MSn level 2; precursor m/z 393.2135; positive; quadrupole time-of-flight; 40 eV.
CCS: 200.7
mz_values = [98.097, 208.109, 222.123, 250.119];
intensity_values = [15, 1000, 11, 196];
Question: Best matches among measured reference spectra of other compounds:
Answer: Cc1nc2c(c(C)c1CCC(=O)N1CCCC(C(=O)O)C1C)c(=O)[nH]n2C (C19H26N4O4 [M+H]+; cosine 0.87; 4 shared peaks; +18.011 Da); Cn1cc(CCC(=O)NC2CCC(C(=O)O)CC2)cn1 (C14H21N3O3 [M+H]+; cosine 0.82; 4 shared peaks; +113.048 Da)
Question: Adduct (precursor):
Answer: [M+H]+
Question: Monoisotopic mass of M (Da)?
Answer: 392.2060
Question: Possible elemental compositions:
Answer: C19H28N4O5 (+0.6 ppm), C14H32Cl2F2N6 (+7.3 ppm), C11H28F3N8O2P (+9.5 ppm); 69 CHNOPSFCl formulas within 10 ppm
Question: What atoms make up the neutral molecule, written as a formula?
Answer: C19H28N4O5
Question: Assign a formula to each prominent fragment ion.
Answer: 250.119 C12H16N3O3+; 208.109 C10H14N3O2+
Question: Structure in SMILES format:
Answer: Cc1nc(N2CCOCC2)[nH]c(=O)c1CCC(=O)NC1(C(=O)O)CCCCC1
Question: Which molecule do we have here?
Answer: 1-{3-[4-methyl-2-(morpholin-4-yl)-6-oxo-1,6-dihydropyrimidin-5-yl]propanamido}cyclohexane-1-carboxylic acid
